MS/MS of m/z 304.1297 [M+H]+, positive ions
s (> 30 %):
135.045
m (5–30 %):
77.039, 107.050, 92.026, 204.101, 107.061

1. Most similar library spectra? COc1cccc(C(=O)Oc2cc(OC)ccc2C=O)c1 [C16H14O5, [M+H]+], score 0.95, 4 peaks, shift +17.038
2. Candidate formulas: C10H20F3N3O2S (-1.3 ppm), C15H17N3O4 (+1.7 ppm), C9H19F2N3O6 (-5.8 ppm), C15H20ClF2NO (+7.5 ppm), C8H22N3O7P (+9.5 ppm); 37 CHNOPSFCl formulas within 10 ppm
3. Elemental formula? C15H17N3O4
4. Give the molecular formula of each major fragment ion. 204.101 C12H14NO2+; 135.045 C8H7O2+; 107.061 C6H7N2+; 107.050 C7H7O+; 77.039 C6H5+
5. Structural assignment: COc1cccc(C(=O)NC2COCC2Oc2cn[nH]c2)c1
6. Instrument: Bruker timsTOF Pro 2
7. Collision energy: 40 eV
8. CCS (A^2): 167.4
